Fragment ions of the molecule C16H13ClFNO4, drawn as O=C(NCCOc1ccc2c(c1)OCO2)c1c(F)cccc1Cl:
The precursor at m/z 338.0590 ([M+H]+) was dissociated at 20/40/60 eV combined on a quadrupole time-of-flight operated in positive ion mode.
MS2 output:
#1 MZ=108.9848 height=3.9
#2 MZ=128.9907 height=20.8 ion=C6H3ClF+
#3 MZ=156.9858 height=100.0 ion=C7H3ClFO+
#4 MZ=200.0280 height=89.4 ion=C9H8ClFNO+
CCS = 173.6
